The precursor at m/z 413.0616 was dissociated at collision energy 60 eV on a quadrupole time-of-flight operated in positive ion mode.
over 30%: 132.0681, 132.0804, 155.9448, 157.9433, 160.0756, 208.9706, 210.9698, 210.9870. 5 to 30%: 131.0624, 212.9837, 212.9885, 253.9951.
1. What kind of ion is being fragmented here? [M+H]+
2. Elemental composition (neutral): C19H17BrN4O2
3. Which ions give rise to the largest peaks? 210.9870 C8H8BrN2+; 208.9706 C8H6BrN2+; 160.0756 C10H10NO+; 132.0804 C9H10N+; 132.0681 C8H8N2+
4. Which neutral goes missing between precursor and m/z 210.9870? C11H10N2O2
5. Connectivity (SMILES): Cc1nc2ccc(Br)cn2c1C(=O)NC(C)c1ccc2c(c1)CC(=O)N2
